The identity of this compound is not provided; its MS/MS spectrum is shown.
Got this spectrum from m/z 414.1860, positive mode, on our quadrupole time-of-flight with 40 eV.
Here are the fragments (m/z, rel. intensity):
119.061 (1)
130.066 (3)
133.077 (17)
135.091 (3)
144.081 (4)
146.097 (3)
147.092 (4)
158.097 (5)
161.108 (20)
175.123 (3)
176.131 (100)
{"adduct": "[M+H]+", "formula": "C22H27N3O3S", "smiles": "CC(=O)N1CCCc2cc(S(=O)(=O)N3c4ccccc4N(C)CCC3C)ccc21"}
